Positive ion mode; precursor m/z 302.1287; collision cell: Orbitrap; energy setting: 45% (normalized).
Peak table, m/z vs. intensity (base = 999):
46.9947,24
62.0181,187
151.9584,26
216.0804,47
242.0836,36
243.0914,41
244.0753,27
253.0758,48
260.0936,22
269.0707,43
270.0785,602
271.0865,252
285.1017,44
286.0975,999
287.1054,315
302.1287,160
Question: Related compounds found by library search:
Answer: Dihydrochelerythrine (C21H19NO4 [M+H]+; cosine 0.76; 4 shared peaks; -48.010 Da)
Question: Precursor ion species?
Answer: [M+H]+
Question: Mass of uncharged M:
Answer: 301.1215
Question: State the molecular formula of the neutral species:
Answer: C19H15N3O
Question: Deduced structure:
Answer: COc1nc(N)c(C#N)c(-c2ccccc2)c1-c1ccccc1
